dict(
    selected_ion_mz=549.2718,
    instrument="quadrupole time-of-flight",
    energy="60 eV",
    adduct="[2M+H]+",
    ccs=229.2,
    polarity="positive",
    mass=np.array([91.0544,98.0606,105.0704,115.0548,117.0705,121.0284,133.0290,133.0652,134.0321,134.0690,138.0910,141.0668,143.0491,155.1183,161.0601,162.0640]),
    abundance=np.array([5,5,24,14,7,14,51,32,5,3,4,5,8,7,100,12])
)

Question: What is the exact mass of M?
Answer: 274.1317
Question: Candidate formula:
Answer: C15H18N2O3
Question: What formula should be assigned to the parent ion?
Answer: C30H37N4O6+
Question: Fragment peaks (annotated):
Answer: 161.0601 C10H9O2+; 133.0652 C9H9O+; 133.0290 C8H5O2+; 115.0548 C9H7+; 105.0704 C8H9+
Question: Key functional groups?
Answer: amide; lactam; benzene ring
Question: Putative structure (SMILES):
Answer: C=CCOc1ccccc1C(=O)NCC1CCC(=O)N1
